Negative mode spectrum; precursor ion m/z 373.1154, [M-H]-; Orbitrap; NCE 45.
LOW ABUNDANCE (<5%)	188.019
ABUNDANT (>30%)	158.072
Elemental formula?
C18H19FN4O2S
Structure, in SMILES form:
n1cccc(-c2cc(C)n(CCNS(=O)(=O)c3ccc(F)cc3C)n2)c1
